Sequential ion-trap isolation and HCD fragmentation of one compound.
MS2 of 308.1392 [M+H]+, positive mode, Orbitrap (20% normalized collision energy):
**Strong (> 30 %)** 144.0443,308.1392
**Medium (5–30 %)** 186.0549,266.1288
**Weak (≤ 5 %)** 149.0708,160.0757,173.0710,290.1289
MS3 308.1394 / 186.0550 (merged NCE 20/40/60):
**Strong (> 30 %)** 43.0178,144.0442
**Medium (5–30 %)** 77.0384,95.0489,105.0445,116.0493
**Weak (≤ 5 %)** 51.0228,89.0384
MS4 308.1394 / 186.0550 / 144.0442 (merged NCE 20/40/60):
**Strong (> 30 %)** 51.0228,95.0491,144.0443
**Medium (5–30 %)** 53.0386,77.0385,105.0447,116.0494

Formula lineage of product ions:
C18H18N3O2+, minus C7H10N2 gives C11H8NO2+, minus C2H2O gives C9H6NO+
FORMULA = C18H17N3O2
NAME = N-(4,6-dimethylpyridin-2-yl)-5-methyl-3-phenyl-1,2-oxazole-4-carboxamide
SMILES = Cc1cc(C)nc(NC(=O)c2c(-c3ccccc3)noc2C)c1
